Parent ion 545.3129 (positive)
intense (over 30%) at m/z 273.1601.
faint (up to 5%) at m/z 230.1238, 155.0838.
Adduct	[2M+H]+
Formula	C16H20N2O2
Smiles	c1ccc(C2CC2CNC(=O)C2CC(=O)N(C)C2)cc1
Instrument	Bruker timsTOF Pro 2
Collision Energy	20 eV
Ccs	228.9
